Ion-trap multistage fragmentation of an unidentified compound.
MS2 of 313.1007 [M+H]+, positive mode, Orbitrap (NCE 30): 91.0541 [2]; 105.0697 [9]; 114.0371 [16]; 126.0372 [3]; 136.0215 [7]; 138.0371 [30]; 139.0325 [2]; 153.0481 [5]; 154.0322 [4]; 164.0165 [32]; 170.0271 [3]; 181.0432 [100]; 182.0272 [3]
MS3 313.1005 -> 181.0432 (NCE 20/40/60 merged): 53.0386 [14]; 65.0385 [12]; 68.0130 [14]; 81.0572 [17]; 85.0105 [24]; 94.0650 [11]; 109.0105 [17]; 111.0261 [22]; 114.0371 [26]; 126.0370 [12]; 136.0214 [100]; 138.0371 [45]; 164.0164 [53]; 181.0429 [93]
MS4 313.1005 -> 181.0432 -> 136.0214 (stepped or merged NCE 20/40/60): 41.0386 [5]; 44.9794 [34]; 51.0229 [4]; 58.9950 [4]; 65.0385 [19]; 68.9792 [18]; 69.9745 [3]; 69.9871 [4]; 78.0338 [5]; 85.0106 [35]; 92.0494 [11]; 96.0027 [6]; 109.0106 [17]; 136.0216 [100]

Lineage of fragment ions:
C17H17N2O2S+ -(C9H8O)-> C8H9N2OS+ -(CH3NO)-> C7H6NS+
Q: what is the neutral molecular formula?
C17H16N2O2S
Propose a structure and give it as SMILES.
Cc1ccc(CC(=O)Nc2cc(-c3ccc(C)s3)no2)cc1
Annotated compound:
2-(4-METHYLPHENYL)-N-[3-(5-METHYLTHIOPHEN-2-YL)-1,2-OXAZOL-5-YL]ACETAMIDE
